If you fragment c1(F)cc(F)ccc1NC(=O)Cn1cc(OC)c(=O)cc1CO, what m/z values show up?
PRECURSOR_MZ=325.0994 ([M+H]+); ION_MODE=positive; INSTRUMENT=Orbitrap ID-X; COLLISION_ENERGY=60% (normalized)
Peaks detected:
122.0399;3 [C7H5FN+] 127.0352;14 137.0471;5 [C7H7NO2+] 138.0548;100 [C7H8NO2+] 139.0625;3 [C7H9NO2+] 140.0341;6 [C6H6NO3+] 142.0463;67 [C7H6F2N+] 152.0706;4 [C8H10NO2+] 154.0498;8 [C7H8NO3+] 156.0655;10 [C7H10NO3+] 168.0656;6 [C8H10NO3+] 196.0606;5 [C9H10NO4+]
